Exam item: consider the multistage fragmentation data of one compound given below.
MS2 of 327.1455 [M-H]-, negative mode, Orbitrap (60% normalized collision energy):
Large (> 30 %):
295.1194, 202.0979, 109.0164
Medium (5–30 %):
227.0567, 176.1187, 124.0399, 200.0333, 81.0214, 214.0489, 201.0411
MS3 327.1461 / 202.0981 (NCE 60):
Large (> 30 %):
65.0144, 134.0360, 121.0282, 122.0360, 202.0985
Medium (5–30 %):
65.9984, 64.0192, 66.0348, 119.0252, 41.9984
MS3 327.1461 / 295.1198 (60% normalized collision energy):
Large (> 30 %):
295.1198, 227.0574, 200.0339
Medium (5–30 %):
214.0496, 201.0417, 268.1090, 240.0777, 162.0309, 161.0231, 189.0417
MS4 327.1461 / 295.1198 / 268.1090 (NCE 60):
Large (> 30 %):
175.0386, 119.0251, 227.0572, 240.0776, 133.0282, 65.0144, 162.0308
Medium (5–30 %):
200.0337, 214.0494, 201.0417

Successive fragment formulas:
C17H19N4O3-, minus C6H7NO2 gives C11H12N3O-
C17H19N4O3-, minus CH4O gives C16H15N4O2-, minus CHN gives C15H14N3O2-
formula	C17H20N4O3
smiles	COc1cc[nH]c(=O)c1C(=O)Nc1cc(C2CC3CCC2C3)[nH]n1
name	N-(5-{bicyclo[2.2.1]heptan-2-yl}-1H-pyrazol-3-yl)-4-methoxy-2-oxo-1,2-dihydropyridine-3-carboxamide
